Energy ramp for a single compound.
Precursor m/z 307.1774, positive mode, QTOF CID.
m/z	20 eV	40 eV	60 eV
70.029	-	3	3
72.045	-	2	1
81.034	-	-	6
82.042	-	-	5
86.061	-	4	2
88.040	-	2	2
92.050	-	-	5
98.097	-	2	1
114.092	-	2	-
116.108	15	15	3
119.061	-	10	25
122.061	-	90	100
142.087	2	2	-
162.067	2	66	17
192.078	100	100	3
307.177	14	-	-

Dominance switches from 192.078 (C9H10N3O2+) to 122.061 (C7H8NO+) across the collision energy range.
{"adduct": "[M+H]+", "formula": "C15H22N4O3", "smiles": "CC1OCCN(C(=O)NCc2ncc3c(n2)CCOC3)C1C", "name": "2,3-dimethyl-N-({5H,7H,8H-pyrano[4,3-d]pyrimidin-2-yl}methyl)morpholine-4-carboxamide"}
